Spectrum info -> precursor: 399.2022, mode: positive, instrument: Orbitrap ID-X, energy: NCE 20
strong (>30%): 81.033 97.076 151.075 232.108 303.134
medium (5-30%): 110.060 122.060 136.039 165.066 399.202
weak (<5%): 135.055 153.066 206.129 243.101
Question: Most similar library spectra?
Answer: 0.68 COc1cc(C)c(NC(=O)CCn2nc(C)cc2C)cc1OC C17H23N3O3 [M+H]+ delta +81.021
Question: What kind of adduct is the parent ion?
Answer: [M+H]+
Question: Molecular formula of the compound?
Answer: C21H26N4O4
Question: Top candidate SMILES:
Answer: COc1ccc(CNC(=O)NCC(c2ccco2)n2nc(C)cc2C)cc1OC
